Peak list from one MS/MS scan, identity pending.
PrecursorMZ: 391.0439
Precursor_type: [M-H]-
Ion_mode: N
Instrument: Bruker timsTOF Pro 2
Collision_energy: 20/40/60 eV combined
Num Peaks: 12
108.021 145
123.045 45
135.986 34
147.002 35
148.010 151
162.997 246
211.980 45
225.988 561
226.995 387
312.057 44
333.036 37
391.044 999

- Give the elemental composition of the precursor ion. C17H15N2O5S2-
- Propose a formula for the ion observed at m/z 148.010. C7H4N2S-
- What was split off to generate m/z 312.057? CH3O2S
- What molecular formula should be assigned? C17H16N2O5S2
- Substructures: amide; sulfone; methoxy; benzene ring; thiazole
- Give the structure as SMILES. COc1ccccc1OCC(=O)Nc1nc2ccc(S(C)(=O)=O)cc2s1
